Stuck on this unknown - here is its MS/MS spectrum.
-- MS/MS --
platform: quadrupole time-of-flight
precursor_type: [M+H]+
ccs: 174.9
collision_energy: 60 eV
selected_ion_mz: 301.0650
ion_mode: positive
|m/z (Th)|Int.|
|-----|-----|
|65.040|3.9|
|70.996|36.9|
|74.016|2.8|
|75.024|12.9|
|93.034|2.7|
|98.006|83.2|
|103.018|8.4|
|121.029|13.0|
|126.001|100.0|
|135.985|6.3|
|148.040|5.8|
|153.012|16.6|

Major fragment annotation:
153.012 C6H5N2OS+; 121.029 C7H5O2+; 75.024 C6H3+
How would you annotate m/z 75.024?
C6H3+
How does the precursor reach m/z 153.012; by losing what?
C9H8O2
Assigned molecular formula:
C15H12N2O3S
Resolved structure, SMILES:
CCOC(=O)c1ccc(Oc2ncnc3ccsc23)cc1
